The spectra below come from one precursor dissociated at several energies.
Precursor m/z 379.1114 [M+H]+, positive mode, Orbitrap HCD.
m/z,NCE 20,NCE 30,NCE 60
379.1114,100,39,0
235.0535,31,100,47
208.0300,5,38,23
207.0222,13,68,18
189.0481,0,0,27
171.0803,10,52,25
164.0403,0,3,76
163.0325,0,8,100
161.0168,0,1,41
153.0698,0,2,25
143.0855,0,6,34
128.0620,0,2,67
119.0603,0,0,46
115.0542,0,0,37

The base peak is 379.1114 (C21H19N2O3S+) when the collision energy is low and 163.0325 (C8H7N2S+) when it is high.
{"formula": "C21H18N2O3S", "smiles": "O=C(O)Cn1c(SCCOc2cccc3ccccc23)nc2ccccc21"}
